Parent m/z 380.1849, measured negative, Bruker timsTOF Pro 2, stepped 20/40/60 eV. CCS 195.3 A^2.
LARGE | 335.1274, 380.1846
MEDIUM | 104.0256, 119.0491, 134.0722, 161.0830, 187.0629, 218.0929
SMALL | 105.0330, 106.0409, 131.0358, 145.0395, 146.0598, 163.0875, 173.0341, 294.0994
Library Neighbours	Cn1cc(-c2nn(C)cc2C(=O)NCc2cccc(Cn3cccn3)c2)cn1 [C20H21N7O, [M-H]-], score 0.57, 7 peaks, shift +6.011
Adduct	[M-H]-
Candidate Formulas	C13H28ClF4N5O (+0.9 ppm), C17H36NO2PS2 (-0.9 ppm), C19H23N7O2 (+2.2 ppm); 56 CHNOPSFCl formulas within 10 ppm
Formula	C19H23N7O2
Neutral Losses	C2H7N (dimethylamine or ethylamine) to 335.1274
Smiles	CN(C)C(=O)Nc1cccc(CNC(=O)c2cn(C)nc2-c2cnn(C)c2)c1
